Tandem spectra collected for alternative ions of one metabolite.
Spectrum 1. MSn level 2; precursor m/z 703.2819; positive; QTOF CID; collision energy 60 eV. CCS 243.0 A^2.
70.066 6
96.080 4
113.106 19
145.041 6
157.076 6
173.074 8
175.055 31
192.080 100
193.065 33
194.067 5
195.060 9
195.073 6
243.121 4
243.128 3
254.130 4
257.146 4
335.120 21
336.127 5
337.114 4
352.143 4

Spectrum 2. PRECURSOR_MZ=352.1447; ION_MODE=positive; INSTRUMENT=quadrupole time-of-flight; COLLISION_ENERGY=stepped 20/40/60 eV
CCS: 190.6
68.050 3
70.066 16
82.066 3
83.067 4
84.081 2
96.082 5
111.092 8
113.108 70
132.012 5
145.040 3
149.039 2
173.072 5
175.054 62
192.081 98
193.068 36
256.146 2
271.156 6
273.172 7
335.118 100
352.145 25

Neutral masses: 351.1373 from 703.2819 as [2M+H]+; 351.1374 from 352.1447 as [M+H]+.
Determine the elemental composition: C15H21N5O3S. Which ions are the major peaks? from the [2M+H]+ precursor, 192.080 C6H14N3O2S+; 173.074 C7H13N2OS+; 145.041 C8H5N2O+; 113.106 C6H13N2+; 70.066 C4H8N+. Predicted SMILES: N#Cc1cccc(NC(=O)CCN2CCC(NS(N)(=O)=O)CC2)c1. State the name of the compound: N-(3-cyanophenyl)-3-[4-(sulfamoylamino)piperidin-1-yl]propanamide.
